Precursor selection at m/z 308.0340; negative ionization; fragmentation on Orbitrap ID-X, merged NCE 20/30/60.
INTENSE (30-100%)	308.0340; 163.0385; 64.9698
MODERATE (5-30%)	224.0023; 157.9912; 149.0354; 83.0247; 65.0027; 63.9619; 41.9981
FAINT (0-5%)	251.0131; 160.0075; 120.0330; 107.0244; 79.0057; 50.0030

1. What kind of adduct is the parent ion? [M-H]-
2. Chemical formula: C12H11N3O5S
3. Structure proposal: Cc1nnc(-c2ccc(S(=O)(=O)NCc3ccco3)o2)o1
4. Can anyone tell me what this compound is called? N-[(FURAN-2-YL)METHYL]-5-(5-METHYL-1,3,4-OXADIAZOL-2-YL)FURAN-2-SULFONAMIDE
